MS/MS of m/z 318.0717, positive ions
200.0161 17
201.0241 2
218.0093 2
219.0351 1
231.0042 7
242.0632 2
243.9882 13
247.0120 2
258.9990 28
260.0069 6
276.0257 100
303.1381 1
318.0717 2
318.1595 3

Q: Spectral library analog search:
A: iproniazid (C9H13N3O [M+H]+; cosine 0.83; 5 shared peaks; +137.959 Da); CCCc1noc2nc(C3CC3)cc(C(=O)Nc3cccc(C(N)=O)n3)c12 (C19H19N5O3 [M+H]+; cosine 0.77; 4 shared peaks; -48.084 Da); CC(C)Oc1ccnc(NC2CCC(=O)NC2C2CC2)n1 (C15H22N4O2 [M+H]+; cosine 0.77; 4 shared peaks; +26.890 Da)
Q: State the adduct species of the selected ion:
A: [M+H]+
Q: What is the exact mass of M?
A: 317.0657
Q: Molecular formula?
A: C15H15N3OS2
Q: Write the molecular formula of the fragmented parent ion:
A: C15H16N3OS2+
Q: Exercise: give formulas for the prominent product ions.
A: 276.0257 C12H10N3OS2+, 260.0069 C12H8N2OS2+, 258.9990 C12H7N2OS2+, 243.9882 C12H6NOS2+, 231.0042 C11H7N2S2+
Q: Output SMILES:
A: CC(C)Sc1nc2sc(-c3ccccc3)cc2c(=O)n1N
Q: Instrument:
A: Orbitrap ID-X
Q: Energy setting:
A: NCE 30
